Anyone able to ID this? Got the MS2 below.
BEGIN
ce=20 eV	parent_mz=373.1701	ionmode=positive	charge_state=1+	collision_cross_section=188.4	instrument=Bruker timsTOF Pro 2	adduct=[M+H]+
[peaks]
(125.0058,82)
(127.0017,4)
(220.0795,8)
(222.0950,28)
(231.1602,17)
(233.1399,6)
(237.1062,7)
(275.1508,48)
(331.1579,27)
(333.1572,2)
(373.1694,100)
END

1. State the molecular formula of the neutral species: C19H24N4O2S
2. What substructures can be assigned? amide, thiophene, pyrimidine
3. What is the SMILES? CC(=O)N(Cc1cncnc1)C1CCCN(C(=O)c2ccc(C)s2)CC1
